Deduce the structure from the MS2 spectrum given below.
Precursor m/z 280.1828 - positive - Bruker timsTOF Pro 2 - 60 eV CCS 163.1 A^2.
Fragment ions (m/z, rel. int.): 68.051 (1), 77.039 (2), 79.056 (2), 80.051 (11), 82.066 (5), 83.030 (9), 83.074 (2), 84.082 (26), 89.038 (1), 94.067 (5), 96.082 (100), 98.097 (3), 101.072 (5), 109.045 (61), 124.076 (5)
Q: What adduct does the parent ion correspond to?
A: [M+H]+
Q: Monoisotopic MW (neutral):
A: 279.1747
Q: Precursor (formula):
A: C15H23FN3O+
Q: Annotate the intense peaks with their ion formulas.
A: 124.076 C7H10NO+, 109.045 C7H6F+, 101.072 C4H9N2O+, 96.082 C6H10N+, 84.082 C5H10N+, 82.066 C5H8N+
Q: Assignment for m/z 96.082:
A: C6H10N+
Q: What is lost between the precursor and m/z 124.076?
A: C8H13FN2
Q: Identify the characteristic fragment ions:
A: 109.045 = fluorobenzyl, 84.082 = tetrahydropyridinium (piperidine type)
Q: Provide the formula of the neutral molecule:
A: C15H22FN3O
Q: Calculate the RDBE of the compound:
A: 6
Q: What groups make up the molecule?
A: amide; secondary amine; tertiary amine; benzene ring; piperidine; aryl fluoride
Q: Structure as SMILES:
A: CNC(=O)CN1CCC(NCc2ccccc2F)CC1
